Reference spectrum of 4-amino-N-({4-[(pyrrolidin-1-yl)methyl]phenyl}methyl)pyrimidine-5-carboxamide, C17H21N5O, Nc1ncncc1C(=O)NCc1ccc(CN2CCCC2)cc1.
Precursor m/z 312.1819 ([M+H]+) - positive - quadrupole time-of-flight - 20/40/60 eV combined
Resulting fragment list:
241.1097 100
312.1824 82
122.0357 69
119.0737 31
94.0406 12
91.0547 7
146.0610 5
174.1285 4
197.0738 4
92.0621 4
95.0245 3
243.1251 3
Ion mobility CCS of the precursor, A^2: 173.7
